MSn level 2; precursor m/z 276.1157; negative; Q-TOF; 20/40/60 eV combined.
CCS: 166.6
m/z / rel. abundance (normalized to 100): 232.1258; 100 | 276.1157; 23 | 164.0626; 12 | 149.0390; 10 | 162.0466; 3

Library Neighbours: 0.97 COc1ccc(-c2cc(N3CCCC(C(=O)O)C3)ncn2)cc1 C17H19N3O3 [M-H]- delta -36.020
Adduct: [M-H]-
Candidate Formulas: C6H18ClF2N7O (+0.1 ppm), C14H16FN3O2 (+1.2 ppm), C16H20ClNO (-1.3 ppm), C9H19F4N3S (-2.2 ppm), C7H13F2N9O (+6.7 ppm); 18 CHNOPSFCl formulas within 10 ppm
Formula: C14H16FN3O2
Precursor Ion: C14H15FN3O2-
Smiles: Cn1c(N2CCCC(C(=O)O)C2)nc2c(F)cccc21
